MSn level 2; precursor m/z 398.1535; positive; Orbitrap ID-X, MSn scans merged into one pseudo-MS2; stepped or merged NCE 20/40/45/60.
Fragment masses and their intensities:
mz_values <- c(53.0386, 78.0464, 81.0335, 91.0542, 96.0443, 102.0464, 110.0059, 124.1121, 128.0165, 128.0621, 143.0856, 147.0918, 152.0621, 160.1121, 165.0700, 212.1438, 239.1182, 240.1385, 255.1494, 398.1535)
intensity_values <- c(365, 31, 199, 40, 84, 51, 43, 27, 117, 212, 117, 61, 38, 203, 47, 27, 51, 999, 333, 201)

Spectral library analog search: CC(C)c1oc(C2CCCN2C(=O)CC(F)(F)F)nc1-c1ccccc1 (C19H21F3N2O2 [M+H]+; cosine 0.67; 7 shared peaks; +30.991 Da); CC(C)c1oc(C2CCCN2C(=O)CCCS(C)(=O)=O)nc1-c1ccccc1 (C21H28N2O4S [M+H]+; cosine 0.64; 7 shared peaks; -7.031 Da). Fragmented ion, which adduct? [M+H]+. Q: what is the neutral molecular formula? C21H23N3O3S. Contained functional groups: sulfonamide; benzene ring; pyridine; pyrrolidine. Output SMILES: CC(C)c1oc(C2CCCN2S(=O)(=O)c2ccccn2)nc1-c1ccccc1.
